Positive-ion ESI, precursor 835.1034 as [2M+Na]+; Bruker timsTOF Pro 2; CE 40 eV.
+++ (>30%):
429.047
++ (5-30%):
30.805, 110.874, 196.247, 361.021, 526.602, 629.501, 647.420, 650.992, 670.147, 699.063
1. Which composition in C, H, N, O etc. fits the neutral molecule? C19H16ClFN2O3S
2. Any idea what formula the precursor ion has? C38H32Cl2F2N4NaO6S2+
